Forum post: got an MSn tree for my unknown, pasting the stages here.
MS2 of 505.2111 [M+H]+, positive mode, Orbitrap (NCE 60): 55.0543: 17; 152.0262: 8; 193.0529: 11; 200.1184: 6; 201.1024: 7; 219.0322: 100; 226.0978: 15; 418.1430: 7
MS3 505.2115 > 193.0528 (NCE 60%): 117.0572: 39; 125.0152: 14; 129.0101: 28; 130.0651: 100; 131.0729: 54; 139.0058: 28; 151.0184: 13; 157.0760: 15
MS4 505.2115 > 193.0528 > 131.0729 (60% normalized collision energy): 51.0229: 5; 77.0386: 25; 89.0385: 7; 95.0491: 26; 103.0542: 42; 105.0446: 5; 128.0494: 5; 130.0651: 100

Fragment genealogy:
C27H30ClN6O2+ -(C17H20N4O2)-> C10H10ClN2+
Q: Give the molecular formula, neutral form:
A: C27H29ClN6O2
Q: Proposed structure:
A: Cc1c(C(=O)Nc2ccc(N3CCC(N4CCOCC4)CC3)c(C#N)c2)cnn1-c1ccc(Cl)cc1
